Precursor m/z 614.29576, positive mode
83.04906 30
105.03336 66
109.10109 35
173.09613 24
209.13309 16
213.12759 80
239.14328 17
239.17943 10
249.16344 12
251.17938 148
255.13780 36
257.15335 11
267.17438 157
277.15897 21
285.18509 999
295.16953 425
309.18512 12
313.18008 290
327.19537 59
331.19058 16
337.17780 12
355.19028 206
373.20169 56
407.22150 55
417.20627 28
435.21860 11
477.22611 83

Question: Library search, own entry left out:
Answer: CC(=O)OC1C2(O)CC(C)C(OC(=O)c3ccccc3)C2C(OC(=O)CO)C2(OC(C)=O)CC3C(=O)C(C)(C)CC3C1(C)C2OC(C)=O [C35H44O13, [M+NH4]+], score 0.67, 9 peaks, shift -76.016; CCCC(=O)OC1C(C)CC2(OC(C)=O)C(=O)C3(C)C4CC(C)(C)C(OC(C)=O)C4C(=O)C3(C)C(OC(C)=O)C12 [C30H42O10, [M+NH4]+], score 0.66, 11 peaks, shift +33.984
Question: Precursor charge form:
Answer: [M+NH4]+
Question: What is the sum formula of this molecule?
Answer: C33H40O10
Question: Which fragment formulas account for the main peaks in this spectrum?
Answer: 477.22611 C29H33O6+; 373.20169 C22H29O5+; 355.19028 C22H27O4+; 105.03336 C7H5O+
Question: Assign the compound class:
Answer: Lipids and lipid-like molecules > Prenol lipids > Diterpenoids
Question: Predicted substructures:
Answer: ester; ketone; benzene ring
Question: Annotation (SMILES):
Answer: CC(=O)OC1C(C)=CC(=O)C(OC(C)=O)C(C)(C)C=CC(C)C(=O)C2(OC(C)=O)CC(C)C(OC(=O)c3ccccc3)C12
Question: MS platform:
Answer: Orbitrap ID-X
Question: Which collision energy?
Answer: 20% (normalized)
